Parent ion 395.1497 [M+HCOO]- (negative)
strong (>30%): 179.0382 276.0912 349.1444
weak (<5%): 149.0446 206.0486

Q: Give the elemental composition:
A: C17H23ClN4O2
Q: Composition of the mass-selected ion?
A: C18H24ClN4O4-
Q: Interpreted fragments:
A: 349.1444 C17H22ClN4O2-; 276.0912 C14H15ClN3O-; 206.0486 C10H9ClN3-; 179.0382 C9H8ClN2-
Q: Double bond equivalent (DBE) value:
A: 8
Q: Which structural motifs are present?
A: amide, alcohol, tertiary amine, benzene ring, piperidine, imidazole, aryl chloride
Q: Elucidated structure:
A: CNC(=O)CC1(O)CCCN(Cc2nc3ccc(Cl)cc3n2C)C1
Q: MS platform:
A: Bruker timsTOF Pro 2
Q: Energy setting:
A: 20 eV
Q: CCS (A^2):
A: 193.1
